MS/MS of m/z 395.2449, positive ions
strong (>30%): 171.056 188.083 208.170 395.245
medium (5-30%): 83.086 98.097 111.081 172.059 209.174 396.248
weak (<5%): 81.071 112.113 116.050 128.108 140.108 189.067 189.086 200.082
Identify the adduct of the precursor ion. [M+H]+. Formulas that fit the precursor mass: C23H30N4O2 (+1.9 ppm), C19H38O6S (-3.3 ppm), C15H34N6O4S (+3.5 ppm), C21H40Cl2O2 (-7.4 ppm), C28H30N2 (-8.3 ppm); 45 CHNOPSFCl formulas within 10 ppm. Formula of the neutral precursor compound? C23H30N4O2. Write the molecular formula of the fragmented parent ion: C23H31N4O2+. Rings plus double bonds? 11. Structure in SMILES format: CC1CCC(C(=O)N2CCC(C)(NC(=O)c3cn(-c4ccccc4)cn3)CC2)C1. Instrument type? Bruker timsTOF Pro 2. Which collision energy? stepped 20/40/60 eV. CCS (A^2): 197.9.
